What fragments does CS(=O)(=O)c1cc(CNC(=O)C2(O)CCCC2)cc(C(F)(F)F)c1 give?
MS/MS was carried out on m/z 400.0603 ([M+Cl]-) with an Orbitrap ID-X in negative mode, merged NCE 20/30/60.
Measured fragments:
strong (>30%): 364.084 188.069
medium (5-30%): 223.005 400.060 252.031 96.960 78.986
weak (<5%): 83.050 160.014 63.962 232.025
